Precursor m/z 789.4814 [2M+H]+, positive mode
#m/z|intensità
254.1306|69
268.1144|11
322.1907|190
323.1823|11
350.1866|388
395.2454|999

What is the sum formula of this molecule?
C23H30N4O2
Best-matching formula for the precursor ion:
C46H61N8O4+
Major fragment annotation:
395.2454 C23H31N4O2+; 350.1866 C21H24N3O2+; 322.1907 C20H24N3O+; 254.1306 C15H16N3O+
Best-matching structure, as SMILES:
CN(C)C(=O)C1(CNC(=O)C2CCn3c(cnc3-c3ccccc3)C2)CCCC1
Instrument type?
Bruker timsTOF Pro 2
Which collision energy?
60 eV
CCS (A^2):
271.2
